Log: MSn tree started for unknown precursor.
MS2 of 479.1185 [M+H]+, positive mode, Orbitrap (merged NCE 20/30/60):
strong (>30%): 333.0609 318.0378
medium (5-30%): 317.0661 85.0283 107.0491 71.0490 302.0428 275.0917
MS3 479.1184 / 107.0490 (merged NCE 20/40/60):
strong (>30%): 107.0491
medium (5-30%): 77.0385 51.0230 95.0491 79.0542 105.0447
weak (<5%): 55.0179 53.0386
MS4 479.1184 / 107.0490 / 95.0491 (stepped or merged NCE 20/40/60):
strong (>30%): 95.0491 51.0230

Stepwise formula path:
C22H23O12+, minus C15H16O11 gives C7H7O+, minus C gives C6H7O+
Question: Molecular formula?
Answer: C22H22O12
Question: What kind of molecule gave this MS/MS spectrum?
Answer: Flavonoids / Flavonoid glycosides
Question: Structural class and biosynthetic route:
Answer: Shikimates and Phenylpropanoids / Flavonoids / Flavonols
Question: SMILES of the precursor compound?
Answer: COc1c(O)cc(-c2oc3cc(O)cc(O)c3c(=O)c2OC2OC(C)C(O)C(O)C2O)cc1O
Question: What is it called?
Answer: Mearnsitrin
Question: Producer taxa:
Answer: Syzygium samarangense, Acacia silvestris, Acacia mearnsii, Acacia irrorata and others
